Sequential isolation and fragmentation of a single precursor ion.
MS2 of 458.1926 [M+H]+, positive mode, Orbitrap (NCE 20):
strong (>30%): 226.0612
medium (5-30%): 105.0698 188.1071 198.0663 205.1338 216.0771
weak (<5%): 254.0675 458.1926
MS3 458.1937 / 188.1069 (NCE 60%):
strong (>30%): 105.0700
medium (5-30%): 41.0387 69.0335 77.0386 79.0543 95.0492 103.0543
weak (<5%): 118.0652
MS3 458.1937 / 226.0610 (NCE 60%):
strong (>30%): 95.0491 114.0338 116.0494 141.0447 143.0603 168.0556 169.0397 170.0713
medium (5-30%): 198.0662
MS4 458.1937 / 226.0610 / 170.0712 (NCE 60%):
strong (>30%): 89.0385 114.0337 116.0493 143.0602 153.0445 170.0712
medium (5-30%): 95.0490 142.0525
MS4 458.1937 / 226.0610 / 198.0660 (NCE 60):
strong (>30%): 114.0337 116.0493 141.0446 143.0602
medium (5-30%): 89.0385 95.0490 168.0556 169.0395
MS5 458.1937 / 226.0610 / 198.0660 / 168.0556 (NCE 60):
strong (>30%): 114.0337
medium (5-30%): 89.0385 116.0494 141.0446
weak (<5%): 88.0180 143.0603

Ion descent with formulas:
C24H24N7O3+, minus C12H10N6O2 gives C12H14NO+
Formula: C24H23N7O3
Smiles: O=C(Cn1cnc2c(nnn2-c2ccccc2)c1=O)NCc1ccccc1CN1CCCC1=O
